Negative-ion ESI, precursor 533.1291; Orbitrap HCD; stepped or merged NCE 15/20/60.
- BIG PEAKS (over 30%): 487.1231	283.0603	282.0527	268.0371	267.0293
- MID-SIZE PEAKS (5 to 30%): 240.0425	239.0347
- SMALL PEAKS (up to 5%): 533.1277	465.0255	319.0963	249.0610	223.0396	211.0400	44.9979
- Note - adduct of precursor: [M+HCOO]-
- Formula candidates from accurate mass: C27H14F2N8 (-0.1 ppm), C24H24O11 (-2.0 ppm), C26H27ClFO4P (-2.2 ppm), C16H25FN2O14 (+3.9 ppm); 226 CHNOPSFCl formulas within 5 ppm
- Proposed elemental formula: C24H24O11
- Key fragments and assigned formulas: 487.1231 C24H23O11-; 283.0603 C16H11O5-; 282.0527 C16H10O5-; 268.0371 C15H8O5-; 267.0293 C15H7O5-
- Which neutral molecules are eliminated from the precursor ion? CH2O2 (formic acid from the adduct) to 487.1231
- From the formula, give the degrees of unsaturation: 13
- What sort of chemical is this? Isoflavonoid O-glycosides
- NP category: Shikimates and Phenylpropanoids / Isoflavonoids / Isoflavones
- Which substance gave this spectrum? 6''-O-ACETYLGLYCITIN
- Annotation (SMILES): COc1cc2c(=O)c(-c3ccc(O)cc3)coc2cc1OC1OC(COC(C)=O)C(O)C(O)C1O
- Commonly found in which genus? Glycine
